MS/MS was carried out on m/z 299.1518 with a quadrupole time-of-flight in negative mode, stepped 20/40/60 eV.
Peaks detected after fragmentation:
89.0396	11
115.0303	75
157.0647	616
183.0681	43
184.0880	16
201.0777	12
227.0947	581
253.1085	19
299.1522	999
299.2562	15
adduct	[M-H]-
formula	C16H20N4O2
smiles	CCOC1CC(NC(=O)c2ccc(-c3nnc(C)[nH]3)cc2)C1
